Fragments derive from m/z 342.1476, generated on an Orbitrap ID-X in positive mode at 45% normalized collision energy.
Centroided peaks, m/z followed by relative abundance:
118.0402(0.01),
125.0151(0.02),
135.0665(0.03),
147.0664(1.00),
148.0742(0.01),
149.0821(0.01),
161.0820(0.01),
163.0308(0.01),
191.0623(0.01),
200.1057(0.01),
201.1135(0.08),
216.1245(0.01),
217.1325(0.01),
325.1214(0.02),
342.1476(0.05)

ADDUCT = [M+H]+
NEUTRAL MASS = 341.1407
FRAGMENTS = 201.1135 C11H13N4+, 147.0664 C7H7N4+, 135.0665 C6H7N4+
DIAGNOSTIC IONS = 125.0151 = chlorobenzyl
FORMULA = C18H20ClN5
RDBE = 11
SMILES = NC1(Cc2ccc(Cl)cc2)CCN(c2ncnc3[nH]ccc23)CC1
